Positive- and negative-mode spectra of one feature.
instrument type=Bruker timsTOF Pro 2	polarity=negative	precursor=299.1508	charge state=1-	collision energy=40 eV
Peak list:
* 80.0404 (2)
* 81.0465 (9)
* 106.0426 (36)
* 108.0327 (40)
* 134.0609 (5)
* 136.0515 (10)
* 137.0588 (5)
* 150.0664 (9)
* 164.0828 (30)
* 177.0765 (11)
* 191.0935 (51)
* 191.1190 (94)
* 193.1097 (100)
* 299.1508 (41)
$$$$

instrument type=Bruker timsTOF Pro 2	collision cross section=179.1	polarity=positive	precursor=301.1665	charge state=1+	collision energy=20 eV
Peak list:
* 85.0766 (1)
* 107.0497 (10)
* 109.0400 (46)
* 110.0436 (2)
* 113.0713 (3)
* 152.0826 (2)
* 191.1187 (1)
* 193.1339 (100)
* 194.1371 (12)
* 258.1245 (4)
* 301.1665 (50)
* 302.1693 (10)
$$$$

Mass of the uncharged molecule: 300.1581 from 299.1508 as [M-H]-; 300.1592 from 301.1665 as [M+H]+.
formula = C16H20N4O2
fragments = from the [M+H]+ precursor, 258.1245 C14H16N3O2+, 193.1339 C11H17N2O+, 109.0400 C5H5N2O+, 107.0497 C7H7O+
smiles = Cc1[nH]ncc1C(=O)N1CCN(Cc2cccc(O)c2)CC1
